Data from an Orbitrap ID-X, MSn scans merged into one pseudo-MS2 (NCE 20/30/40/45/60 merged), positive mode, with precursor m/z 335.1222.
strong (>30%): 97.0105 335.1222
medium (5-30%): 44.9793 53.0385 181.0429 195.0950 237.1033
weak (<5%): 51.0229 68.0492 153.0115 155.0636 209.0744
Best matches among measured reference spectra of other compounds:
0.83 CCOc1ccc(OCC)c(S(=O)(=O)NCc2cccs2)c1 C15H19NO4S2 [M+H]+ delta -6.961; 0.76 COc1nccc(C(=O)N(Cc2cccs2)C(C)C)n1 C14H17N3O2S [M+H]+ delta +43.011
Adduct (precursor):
[M+H]+
Which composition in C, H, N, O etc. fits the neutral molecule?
C17H19FN2O2S
Predicted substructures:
amide; tertiary amine; benzene ring; pyrrolidine; thiophene; aryl fluoride
Propose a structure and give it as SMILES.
O=C(COc1ccc(F)cc1)NC1CCN(Cc2ccsc2)C1
